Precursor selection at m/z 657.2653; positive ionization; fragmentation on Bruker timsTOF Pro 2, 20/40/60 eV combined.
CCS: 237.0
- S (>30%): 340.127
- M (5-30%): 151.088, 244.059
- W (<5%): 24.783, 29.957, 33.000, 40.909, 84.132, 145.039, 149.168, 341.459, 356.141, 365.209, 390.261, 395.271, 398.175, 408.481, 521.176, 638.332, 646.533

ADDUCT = [2M+Na]+
FORMULA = C16H19N3O4
GROUPS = carboxylic acid, amide, methoxy, benzene ring, pyrazole
SMILES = COc1ccc(NC(=O)CCn2nc(C)cc2C)c(C(=O)O)c1
